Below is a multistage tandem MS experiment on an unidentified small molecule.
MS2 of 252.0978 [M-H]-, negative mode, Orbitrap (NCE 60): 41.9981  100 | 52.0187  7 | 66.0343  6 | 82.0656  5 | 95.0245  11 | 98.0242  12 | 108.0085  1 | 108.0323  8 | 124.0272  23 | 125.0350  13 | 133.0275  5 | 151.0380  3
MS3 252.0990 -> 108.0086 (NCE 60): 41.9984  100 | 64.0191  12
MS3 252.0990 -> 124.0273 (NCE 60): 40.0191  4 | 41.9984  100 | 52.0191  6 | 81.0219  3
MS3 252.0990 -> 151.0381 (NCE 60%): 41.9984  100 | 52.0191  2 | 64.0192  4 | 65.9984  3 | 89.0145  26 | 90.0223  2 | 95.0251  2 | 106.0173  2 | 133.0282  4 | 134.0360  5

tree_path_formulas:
C11H14N3O4- -(C6H12N2O2)-> C5H2NO2-
C11H14N3O4- -(C6H10NO2)-> C5H4N2O2-
C11H14N3O4- -(C5H9O2)-> C6H5N3O2-
1. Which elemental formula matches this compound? C11H15N3O4
2. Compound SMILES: CC(C)CC(NC(=O)c1ccc(=O)[nH]n1)C(=O)O
